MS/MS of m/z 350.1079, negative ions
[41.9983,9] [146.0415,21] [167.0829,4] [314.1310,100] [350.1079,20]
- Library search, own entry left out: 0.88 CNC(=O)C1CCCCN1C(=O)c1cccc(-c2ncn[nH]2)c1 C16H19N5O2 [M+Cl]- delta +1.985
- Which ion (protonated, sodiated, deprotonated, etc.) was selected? [M+Cl]-
- Formula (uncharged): C17H18FN3O2
- Note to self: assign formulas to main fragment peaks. 314.1310 C17H17FN3O2-, 167.0829 C8H11N2O2-, 146.0415 C9H5FN-, 41.9983 CNO-
- What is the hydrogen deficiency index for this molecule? 10
- Which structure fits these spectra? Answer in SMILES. NC(=O)C1(NC(=O)c2cnc3ccc(F)cc3c2)CCCCC1
- Instrument: Orbitrap ID-X
- Energy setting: stepped or merged NCE 15/20/60
